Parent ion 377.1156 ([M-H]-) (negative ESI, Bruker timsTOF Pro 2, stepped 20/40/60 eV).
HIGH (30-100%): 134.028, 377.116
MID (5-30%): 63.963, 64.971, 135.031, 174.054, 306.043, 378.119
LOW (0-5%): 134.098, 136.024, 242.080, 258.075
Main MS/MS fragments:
306.043 C12H11F3NO3S-; 242.080 C12H11F3NO-; 174.054 C8H7F3N-; 134.028 C4H8NO2S-; 64.971 HO2S-; 63.963 O2S-
What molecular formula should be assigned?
C16H21F3N2O3S
What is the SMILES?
C1CCN(S(=O)(=O)CCCC(=O)Nc2cc(C)cc(C(F)(F)F)c2)C1
